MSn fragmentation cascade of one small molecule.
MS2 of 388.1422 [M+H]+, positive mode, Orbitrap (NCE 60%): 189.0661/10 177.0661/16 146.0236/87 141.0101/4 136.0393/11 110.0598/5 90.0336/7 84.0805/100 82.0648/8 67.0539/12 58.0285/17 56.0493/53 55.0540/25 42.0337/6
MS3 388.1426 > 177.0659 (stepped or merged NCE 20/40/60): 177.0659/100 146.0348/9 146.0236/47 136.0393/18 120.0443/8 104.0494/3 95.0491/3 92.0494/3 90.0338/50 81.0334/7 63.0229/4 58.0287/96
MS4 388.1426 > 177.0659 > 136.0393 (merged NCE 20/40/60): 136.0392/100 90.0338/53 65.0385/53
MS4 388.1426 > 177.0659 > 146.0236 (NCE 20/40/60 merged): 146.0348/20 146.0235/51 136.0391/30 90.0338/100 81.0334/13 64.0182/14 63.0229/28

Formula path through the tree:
C20H23ClN3O3+ -(C11H14ClNO)-> C9H9N2O2+ -(C2H3N)-> C7H6NO2+
C20H23ClN3O3+ -(C11H14ClNO)-> C9H9N2O2+ -(CH5N)-> C8H4NO2+
formula: C20H22ClN3O3
smiles: CNC(=O)c1cccc(NC(=O)N2CCC(Oc3ccccc3Cl)CC2)c1
